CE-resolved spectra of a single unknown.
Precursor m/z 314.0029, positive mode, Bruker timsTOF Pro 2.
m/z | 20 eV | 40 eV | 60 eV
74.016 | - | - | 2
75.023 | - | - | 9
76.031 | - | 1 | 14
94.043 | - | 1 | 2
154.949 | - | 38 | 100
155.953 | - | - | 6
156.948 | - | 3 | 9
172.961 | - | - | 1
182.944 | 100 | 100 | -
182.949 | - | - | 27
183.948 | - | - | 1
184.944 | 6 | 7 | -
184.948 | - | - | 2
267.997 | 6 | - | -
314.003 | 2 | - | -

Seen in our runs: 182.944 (C7H4BrO+) tops the low-energy scan, 154.949 (C6H4Br+) tops the high-energy scan.
Question: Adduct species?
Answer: [M+H]+
Question: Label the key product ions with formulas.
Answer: 182.944 C7H4BrO+, 154.949 C6H4Br+, 76.031 C6H4+
Question: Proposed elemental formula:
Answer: C12H12BrNO4
Question: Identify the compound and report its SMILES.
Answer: O=C(O)C1COCCN1C(=O)c1ccccc1Br
